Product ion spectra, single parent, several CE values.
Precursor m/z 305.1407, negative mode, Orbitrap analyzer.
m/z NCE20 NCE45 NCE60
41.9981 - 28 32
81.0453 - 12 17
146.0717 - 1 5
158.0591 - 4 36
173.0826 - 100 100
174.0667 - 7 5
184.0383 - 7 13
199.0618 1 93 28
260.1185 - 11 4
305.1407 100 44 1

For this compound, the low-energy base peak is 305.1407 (C18H17N4O-) and the high-energy base peak is 173.0826 (C9H9N4-).
adduct	[M-H]-
formula	C18H18N4O
smiles	Cc1ccc(C)c(C(=O)Nc2ccc(-n3ccnc3C)nc2)c1
